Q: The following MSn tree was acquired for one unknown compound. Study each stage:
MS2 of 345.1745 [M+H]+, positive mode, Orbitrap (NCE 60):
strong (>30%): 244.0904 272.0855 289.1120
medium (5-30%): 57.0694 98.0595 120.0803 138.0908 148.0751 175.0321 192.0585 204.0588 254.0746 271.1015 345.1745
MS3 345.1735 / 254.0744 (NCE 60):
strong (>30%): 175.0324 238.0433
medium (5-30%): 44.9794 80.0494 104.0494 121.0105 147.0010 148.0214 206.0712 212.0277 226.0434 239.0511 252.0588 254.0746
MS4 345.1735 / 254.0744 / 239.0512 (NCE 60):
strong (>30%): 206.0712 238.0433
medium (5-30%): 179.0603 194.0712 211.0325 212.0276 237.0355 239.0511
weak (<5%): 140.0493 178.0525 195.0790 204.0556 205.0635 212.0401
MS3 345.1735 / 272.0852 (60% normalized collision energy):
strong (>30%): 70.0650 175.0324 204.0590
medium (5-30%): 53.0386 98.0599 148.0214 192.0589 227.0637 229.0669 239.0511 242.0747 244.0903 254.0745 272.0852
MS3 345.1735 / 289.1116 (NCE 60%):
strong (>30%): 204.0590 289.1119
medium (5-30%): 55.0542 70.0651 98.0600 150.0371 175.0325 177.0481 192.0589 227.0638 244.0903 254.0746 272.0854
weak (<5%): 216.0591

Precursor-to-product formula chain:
C18H25N4OS+, minus C4H13NO gives C14H12N3S+, minus CH3 gives C13H9N3S+
C18H25N4OS+, minus C4H11N gives C14H14N3OS+
C18H25N4OS+, minus C4H8 gives C14H17N4OS+
Question: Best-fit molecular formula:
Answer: C18H24N4OS
Question: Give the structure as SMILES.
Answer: C1CCc2c1sc1ncnc(N3CCC(C(=O)NC(C)(C)C)C3)c21
